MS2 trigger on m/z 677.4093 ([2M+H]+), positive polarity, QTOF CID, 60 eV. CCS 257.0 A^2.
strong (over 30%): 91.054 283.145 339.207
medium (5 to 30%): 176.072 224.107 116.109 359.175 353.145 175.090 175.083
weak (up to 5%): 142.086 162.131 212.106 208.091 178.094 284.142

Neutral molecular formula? C21H26N2O2
Interpreted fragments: 175.090 C10H11N2O+, 162.131 C11H16N+, 116.109 C6H14NO+, 91.054 C7H7+
Which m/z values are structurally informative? 91.054 = benzyl/tropylium
Name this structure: N-benzyl-N-(butan-2-yl)-4-(acetamidomethyl)benzamide
Structural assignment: c1ccc(CN(C(=O)c2ccc(CNC(C)=O)cc2)C(C)CC)cc1
